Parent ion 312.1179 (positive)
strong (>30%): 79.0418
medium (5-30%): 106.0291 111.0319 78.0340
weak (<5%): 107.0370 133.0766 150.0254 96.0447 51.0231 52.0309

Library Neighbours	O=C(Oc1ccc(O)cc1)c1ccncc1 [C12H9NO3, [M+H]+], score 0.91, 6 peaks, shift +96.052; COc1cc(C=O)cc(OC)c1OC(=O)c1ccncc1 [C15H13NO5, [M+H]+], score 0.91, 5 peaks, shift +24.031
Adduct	[M+H]+
Formula	C17H17N3OS
Precursor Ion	C17H18N3OS+
Fragments	106.0291 C6H4NO+; 79.0418 C5H5N+; 78.0340 C5H4N+
Rdbe	11
Smiles	CCC1CCc2c(sc(NC(=O)c3ccncc3)c2C#N)C1
Instrument	Orbitrap ID-X
Collision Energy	60% (normalized)
